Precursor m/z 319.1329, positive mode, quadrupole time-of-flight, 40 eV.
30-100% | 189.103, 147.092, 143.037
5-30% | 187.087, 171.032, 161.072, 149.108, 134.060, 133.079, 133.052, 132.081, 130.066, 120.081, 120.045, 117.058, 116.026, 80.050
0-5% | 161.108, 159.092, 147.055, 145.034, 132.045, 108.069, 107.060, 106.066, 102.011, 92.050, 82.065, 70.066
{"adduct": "[M+H]+", "formula": "C16H19ClN4O", "smiles": "Cc1nn(CC(=O)N2CCCC2c2ccccn2)c(C)c1Cl", "name": "2-(4-chloro-3,5-dimethyl-1H-pyrazol-1-yl)-1-[2-(pyridin-2-yl)pyrrolidin-1-yl]ethan-1-one"}
